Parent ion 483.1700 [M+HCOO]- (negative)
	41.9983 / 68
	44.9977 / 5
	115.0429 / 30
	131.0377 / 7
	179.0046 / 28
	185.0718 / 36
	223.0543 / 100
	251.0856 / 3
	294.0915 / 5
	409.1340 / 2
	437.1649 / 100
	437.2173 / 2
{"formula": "C23H26N4O3S", "fragments": "437.1649 C23H25N4O3S-; 223.0543 C10H11N2O2S-; 185.0718 C11H9N2O-; 115.0429 C8H5N-; 41.9983 CNO-", "smiles": "CCn1c(C(=O)NCCc2c[nH]c3ccccc23)cc2cc(S(=O)(=O)N(C)C)ccc21", "name": "5-(DIMETHYLSULFAMOYL)-1-ETHYL-N-[2-(1H-INDOL-3-YL)ETHYL]-1H-INDOLE-2-CARBOXAMIDE", "instrument": "Orbitrap ID-X, MSn scans merged into one pseudo-MS2", "collision_energy": "merged NCE 15/20/40/60"}
